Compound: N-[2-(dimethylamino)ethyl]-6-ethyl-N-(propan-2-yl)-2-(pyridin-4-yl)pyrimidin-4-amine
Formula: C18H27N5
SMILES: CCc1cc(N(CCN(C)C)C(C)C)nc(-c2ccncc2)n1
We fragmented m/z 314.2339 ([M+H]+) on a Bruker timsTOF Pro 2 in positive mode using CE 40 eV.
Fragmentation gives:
+++ [>30%]: 227.130	269.176
++ [5-30%]: 212.106
+ [<5%]: 213.114	271.189	184.087	72.081
CCS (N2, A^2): 178.9
